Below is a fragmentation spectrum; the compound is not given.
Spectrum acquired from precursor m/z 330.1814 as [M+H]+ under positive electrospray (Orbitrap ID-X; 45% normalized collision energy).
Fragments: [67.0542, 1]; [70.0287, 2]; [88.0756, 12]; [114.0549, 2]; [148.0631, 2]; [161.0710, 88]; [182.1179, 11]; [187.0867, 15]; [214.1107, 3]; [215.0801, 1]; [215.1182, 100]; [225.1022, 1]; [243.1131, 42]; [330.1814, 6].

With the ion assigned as [M+H]+, the free molecule has mass 330.1814 - 1.0073 = 329.1741.
17 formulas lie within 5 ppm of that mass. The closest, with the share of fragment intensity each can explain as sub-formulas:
C9H25FN7O3P +0.2 ppm, 67%
C10H25ClFN7O2 -0.3 ppm, 60%
C18H23N3O3 +0.6 ppm, 100%
C11H23N9OS -1.5 ppm, 38%
C12H24N7O2P +3.7 ppm, 94%
Going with C18H23N3O3 here - most fragments fit it, +0.6 ppm off, RDBE 9.
MS2 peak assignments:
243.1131 C14H15N2O2+, loss of morpholine (C4H9NO)
215.1182 C13H15N2O+, loss of C5H9NO2
187.0867 C11H11N2O+, loss of C7H13NO2
161.0710 C9H9N2O+, loss of C9H15NO2
88.0756 C4H10NO+, loss of C14H14N2O2
Best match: Cc1ccc2oc(N3CCC(C(=O)N4CCOCC4)CC3)nc2c1 [C18H23N3O3]
